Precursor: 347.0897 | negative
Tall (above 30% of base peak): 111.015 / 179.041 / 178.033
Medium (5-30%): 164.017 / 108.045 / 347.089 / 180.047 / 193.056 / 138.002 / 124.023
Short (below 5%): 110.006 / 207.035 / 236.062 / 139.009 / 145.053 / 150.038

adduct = [M-H]-
neutral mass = 348.0966
candidate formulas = C17H20N2O2S2 (+1.0 ppm), C16H17ClN4O3 (-5.6 ppm), C11H14F2N6O5 (-6.9 ppm); 107 CHNOPSFCl formulas within 10 ppm
formula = C17H20N2O2S2
precursor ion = C17H19N2O2S2-
smiles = Cc1cc(NC(=O)C2CC2)sc1C(=O)N(C)C(C)c1cccs1
name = 5-cyclopropaneamido-N,3-dimethyl-N-[1-(thiophen-2-yl)ethyl]thiophene-2-carboxamide
instrument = Bruker timsTOF Pro 2
collision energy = 40 eV
ccs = 188.7
